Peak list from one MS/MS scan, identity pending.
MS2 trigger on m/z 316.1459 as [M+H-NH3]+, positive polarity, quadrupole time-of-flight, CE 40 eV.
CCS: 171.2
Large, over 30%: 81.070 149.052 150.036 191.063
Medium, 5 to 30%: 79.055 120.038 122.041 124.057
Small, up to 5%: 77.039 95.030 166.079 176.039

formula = C17H21FN4O2
smiles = Cc1nc(C(NC(=O)C2CCCC(N)C2)c2ccccc2F)no1
name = 3-amino-N-[(2-fluorophenyl)(5-methyl-1,2,4-oxadiazol-3-yl)methyl]cyclohexane-1-carboxamide
